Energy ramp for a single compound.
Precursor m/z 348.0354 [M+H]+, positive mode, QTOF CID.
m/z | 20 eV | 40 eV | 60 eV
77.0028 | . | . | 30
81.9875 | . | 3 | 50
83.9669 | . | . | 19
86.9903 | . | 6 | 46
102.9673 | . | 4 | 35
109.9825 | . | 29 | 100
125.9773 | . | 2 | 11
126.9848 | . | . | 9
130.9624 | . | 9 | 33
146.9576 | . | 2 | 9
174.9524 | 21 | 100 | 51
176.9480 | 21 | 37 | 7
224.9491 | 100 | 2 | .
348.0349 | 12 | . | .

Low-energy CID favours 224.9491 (C6H3F2O3S2+), whereas high-energy CID favours 109.9825 (C5H2OS+).
- Can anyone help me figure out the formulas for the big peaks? 224.9491 C6H3F2O3S2+, 176.9480 C5H2FO2S2+, 174.9524 C5H3O3S2+, 130.9624 C4H3OS2+, 109.9825 C5H2OS+, 102.9673 C3H3S2+, 81.9875 C4H2S+
- Molecular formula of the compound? C11H13F4NO3S2
- Identify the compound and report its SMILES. CCCN(CC(F)F)C(=O)c1sccc1S(=O)(=O)C(F)F
